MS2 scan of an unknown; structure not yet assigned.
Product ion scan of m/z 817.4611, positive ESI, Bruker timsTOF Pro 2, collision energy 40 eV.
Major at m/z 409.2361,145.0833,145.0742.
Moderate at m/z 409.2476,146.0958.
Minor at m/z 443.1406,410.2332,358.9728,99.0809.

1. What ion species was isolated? [2M+H]+
2. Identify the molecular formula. C22H28N6O2
3. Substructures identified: alcohol; tertiary amine; aniline nitrogen; pyridine; piperidine; pyrrolidine; imidazole
4. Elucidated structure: Cc1ccn2c(CN3CCCC(n4ncc(N5CCC(O)C5)cc4=O)C3)cnc2c1
